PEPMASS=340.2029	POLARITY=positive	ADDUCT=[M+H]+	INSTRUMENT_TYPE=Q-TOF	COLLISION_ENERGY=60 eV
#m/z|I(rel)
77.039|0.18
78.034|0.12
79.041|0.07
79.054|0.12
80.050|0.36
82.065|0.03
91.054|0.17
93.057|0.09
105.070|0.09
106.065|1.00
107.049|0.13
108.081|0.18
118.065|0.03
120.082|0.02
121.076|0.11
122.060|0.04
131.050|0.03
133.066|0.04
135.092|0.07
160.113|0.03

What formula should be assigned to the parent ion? C20H26N3O2+. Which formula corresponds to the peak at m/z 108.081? C7H10N+. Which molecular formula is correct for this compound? C20H25N3O2. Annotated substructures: urea, benzene ring, pyridine. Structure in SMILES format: CC(c1cccnc1)N(C)C(=O)NCc1ccccc1OCC1CC1.
